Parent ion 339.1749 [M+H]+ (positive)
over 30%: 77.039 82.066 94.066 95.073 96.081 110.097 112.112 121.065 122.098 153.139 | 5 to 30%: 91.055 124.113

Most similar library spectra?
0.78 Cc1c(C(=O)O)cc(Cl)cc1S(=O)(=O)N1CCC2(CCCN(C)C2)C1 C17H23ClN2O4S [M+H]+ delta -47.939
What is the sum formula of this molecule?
C17H26N2O3S
Anyone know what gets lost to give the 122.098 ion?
C9H15NO3S
What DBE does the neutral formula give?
6
Detected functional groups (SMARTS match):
tertiary amine, sulfonamide, benzene ring, piperidine, pyrrolidine
Identify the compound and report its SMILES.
CCOc1cccc(S(=O)(=O)N2CCC3(CCCN(C)C3)C2)c1
Instrument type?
Bruker timsTOF Pro 2
Which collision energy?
60 eV
CCS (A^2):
183.1
